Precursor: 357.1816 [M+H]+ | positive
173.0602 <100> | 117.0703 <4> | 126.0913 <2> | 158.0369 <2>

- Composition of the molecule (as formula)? C20H24N2O4
- Propose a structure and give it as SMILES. CCc1oc2ccccc2c1C(=O)N1CC2COCCC2(C(=O)NC)C1
- MS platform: Bruker timsTOF Pro 2
- Collision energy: 40 eV
- CCS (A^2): 184.7
